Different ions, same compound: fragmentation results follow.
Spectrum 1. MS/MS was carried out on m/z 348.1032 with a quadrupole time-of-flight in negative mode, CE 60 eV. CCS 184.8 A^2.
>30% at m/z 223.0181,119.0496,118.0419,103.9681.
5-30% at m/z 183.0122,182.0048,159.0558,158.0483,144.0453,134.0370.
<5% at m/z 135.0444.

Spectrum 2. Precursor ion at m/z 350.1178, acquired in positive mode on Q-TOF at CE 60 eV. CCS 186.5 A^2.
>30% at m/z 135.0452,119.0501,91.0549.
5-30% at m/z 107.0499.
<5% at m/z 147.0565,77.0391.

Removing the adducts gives 349.1105 from 348.1032 as [M-H]-, 349.1105 from 350.1178 as [M+H]+.
1. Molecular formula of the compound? C16H19N3O4S
2. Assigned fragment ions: from the [M+H]+ precursor, 147.0565 C8H7N2O+; 119.0501 C8H7O+; 107.0499 C7H7O+; 91.0549 C7H7+; 77.0391 C6H5+
3. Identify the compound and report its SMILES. O=S(=O)(Nc1nnc(CC2CCCC2)o1)c1ccc2c(c1)CCO2
